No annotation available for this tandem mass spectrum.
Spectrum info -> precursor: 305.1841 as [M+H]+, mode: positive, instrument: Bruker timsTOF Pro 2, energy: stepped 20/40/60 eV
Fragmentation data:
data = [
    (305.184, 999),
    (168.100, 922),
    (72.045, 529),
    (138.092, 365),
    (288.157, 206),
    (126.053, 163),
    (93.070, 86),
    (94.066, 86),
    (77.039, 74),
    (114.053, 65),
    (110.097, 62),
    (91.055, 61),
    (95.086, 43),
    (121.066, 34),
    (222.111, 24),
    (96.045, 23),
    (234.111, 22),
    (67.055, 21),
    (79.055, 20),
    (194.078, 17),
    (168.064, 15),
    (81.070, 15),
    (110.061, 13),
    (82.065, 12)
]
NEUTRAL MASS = 304.1762
PRECURSOR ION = C15H24F3N2O+
FRAGMENTS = 168.100 C7H13F3N+; 138.092 C8H12NO+; 72.045 C3H6NO+
FORMULA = C15H23F3N2O
RDBE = 4
GROUPS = amide; primary amine; trifluoromethyl
NAME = 3-amino-N-(cyclopropylmethyl)-N-(3,3,3-trifluoropropyl)bicyclo[2.2.1]heptane-2-carboxamide
SMILES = NC1C2CCC(C2)C1C(=O)N(CCC(F)(F)F)CC1CC1
